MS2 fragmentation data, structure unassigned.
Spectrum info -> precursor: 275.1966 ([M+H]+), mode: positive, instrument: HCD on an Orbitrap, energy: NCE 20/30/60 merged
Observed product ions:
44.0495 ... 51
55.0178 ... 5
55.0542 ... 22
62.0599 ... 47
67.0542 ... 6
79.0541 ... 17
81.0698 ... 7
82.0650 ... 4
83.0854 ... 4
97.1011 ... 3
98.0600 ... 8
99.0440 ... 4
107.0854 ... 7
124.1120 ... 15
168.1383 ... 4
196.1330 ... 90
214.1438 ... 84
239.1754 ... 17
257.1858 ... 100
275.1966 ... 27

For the [M+H]+ case the neutral comes to 275.1966 - 1.0073 = 274.1893 Da.
Of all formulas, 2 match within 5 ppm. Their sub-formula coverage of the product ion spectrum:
C13H26N2O4 +0.2 ppm, 74%
C14H22N6 -4.6 ppm, 28%
The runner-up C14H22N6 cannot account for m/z 257.1858, which C13H26N2O4 explains as C13H25N2O3+.
Scoring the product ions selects C13H26N2O4 (mass error +0.2 ppm, RDBE 2).
Subformula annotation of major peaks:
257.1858 C13H25N2O3+, loss of water (H2O)
239.1754 C13H23N2O2+, loss of two waters (H4O2)
214.1438 C11H20NO3+, loss of C2H7NO
196.1330 C11H18NO2+, loss of C2H9NO2
124.1120 C8H14N+, loss of C5H13NO4
79.0541 C6H7+, loss of C7H20N2O4
62.0599 C2H8NO+, loss of C11H19NO3
55.0542 C4H7+, loss of C9H20N2O4
44.0495 C2H6N+, loss of C11H21NO4
Annotation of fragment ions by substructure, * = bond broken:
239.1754 *CCNC(=O)CCCCCCCC(=O)NCC*
Hit: Adelmidrol, C13H26N2O4, O=C(CCCCCCCC(=O)NCCO)NCCO
State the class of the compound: Organic nitrogen compounds > Organonitrogen compounds > Amines
